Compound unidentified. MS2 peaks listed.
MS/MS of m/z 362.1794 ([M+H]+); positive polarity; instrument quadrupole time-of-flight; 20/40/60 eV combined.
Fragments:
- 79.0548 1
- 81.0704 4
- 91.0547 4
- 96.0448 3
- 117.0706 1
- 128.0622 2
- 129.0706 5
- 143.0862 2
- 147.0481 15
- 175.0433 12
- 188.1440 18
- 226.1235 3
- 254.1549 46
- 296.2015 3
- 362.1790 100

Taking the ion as [M+H]+, the neutral mass is 362.1794 - 1.0073 = 361.1721 Da.
Tolerance 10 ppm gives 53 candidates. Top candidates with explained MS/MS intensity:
C20H27NO3S +2.7 ppm, 100%
C18H24FN5S -4.2 ppm, 100%
C21H20FN5 +5.1 ppm, 98%
In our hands C20H27NO3S and C18H24FN5S covered the product ions equally; we went with C20H27NO3S (+2.7 ppm, RDBE 8).
Fragment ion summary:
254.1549 C17H20NO+, loss of C3H8O2S
188.1440 C13H18N+, loss of C7H10O3S
175.0433 C7H11O3S+, loss of C13H17N
147.0481 C6H11O2S+, loss of C14H17NO
129.0706 C10H9+, loss of C10H19NO3S
Parts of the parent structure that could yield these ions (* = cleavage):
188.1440 *N1CC(c2ccccc2)C2(CCC2)C1
175.0433 *C(=O)CC1CCCS(=O)(=O)C1
147.0481 *CC1CCCS(=O)(=O)C1
Pretty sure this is O=C(CC1CCCS(=O)(=O)C1)N1CC(c2ccccc2)C2(CCC2)C1 - formula checks out as C20H27NO3S.
